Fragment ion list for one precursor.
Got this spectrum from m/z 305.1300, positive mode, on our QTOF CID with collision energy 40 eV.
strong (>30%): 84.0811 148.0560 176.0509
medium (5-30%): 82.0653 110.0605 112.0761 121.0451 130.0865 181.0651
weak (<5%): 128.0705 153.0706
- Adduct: [M+H]+
- What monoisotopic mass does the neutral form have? 304.1223
- formula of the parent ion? C16H18FN2O3+
- Annotate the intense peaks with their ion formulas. 176.0509 C10H7FNO+, 148.0560 C9H7FN+, 84.0811 C5H10N+
- m/z 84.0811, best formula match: C5H10N+
- Identify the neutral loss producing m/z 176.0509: C6H11NO2
- Anyone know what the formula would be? C16H17FN2O3
- Total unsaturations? 9
- Contained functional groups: carboxylic acid, amide, benzene ring, indole, pyrrolidine, aryl fluoride
- Structure, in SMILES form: Cc1ccc(F)c2[nH]c(C(=O)N3CCC(C)(C(=O)O)C3)cc12
- Any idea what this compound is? 1-(7-fluoro-4-methyl-1H-indole-2-carbonyl)-3-methylpyrrolidine-3-carboxylic acid
